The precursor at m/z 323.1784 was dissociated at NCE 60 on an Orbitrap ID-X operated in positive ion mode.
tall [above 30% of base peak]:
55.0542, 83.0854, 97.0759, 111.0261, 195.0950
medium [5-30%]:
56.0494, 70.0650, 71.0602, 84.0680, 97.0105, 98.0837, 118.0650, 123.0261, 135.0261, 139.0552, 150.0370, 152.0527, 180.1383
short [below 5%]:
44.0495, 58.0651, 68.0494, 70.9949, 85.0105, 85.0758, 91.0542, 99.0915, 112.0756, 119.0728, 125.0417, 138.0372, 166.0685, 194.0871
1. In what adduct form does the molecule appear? [M+H]+
2. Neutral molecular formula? C17H26N2O2S
3. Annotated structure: O=C(CC1CCCC1)N1CCN(CC(O)c2cccs2)CC1
